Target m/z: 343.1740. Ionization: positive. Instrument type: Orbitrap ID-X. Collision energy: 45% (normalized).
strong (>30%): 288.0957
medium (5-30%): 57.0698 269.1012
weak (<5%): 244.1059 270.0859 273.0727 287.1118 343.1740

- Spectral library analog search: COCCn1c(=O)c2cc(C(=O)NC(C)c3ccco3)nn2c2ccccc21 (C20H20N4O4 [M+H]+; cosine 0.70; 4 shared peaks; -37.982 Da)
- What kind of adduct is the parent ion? [M+H]+
- What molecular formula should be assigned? C16H21F3N4O
- Which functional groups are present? amide, pyrazole, pyrimidine, trifluoromethyl
- SMILES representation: CC(C)CNC(=O)c1cc2nc(C(C)(C)C)cc(C(F)(F)F)n2n1
